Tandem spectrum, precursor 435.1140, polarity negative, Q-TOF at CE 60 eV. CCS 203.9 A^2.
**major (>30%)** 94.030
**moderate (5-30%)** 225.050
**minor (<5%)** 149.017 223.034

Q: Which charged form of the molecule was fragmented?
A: [M+HCOO]-
Q: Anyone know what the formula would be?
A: C21H18N4O2S
Q: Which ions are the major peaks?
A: 225.050 C13H9N2S-, 149.017 C7H5N2S-, 94.030 C5H4NO-
Q: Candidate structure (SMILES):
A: O=C(NCCn1ccccc1=O)c1cn(-c2ccccc2)nc1-c1cccs1
